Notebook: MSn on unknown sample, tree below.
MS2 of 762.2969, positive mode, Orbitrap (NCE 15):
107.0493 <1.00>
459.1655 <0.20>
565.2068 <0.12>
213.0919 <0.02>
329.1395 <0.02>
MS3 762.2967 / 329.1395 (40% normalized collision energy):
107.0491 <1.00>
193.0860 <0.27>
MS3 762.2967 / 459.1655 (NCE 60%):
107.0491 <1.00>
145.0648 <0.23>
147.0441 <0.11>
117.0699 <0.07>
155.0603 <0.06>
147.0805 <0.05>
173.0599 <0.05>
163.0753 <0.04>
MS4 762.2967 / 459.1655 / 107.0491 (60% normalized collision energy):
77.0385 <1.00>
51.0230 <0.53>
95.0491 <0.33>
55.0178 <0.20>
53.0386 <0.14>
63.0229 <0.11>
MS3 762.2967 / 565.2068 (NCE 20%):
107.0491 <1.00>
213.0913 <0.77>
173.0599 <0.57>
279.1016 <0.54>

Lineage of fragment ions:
C37H48NO16+, minus C18H27NO11 gives C19H21O5+
C37H48NO16+, minus C13H21NO7 gives C24H27O9+, minus C17H20O8 gives C7H7O+
C37H48NO16+, minus C6H15NO6 gives C31H33O10+
1. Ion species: [M+NH4]+
2. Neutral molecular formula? C37H44O16
3. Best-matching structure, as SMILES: CC(=O)OC(C)C(O)(Cc1ccc(O)cc1)C(=O)OC(C)C(O)(Cc1ccc(O)cc1)C(=O)OCc1ccc(OC2OC(CO)C(O)C(O)C2O)cc1
